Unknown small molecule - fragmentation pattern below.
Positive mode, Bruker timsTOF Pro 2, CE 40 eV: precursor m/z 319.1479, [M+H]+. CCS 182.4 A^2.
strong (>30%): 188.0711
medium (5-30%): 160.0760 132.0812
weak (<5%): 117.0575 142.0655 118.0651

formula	C17H22N2O2S
smiles	O=C1CCc2cc(C(=O)N3CCSC3CCC)ccc2N1C
